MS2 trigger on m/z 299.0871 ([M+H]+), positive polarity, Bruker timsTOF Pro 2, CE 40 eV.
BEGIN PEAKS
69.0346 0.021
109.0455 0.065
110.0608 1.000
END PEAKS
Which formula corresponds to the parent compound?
C13H15FN2O3S
What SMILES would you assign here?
Cc1cc(S(=O)(=O)NCc2nc(C)c(C)o2)ccc1F
